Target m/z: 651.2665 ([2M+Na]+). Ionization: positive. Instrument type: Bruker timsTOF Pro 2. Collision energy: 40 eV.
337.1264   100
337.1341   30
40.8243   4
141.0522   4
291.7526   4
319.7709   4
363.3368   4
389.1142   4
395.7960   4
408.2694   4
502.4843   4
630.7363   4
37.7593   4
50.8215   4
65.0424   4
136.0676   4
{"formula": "C16H18N4O3", "fragments": "337.1264 C16H18N4NaO3+", "smiles": "COc1cccc(C(=O)N2CCN(C(=O)c3ncc[nH]3)CC2)c1"}
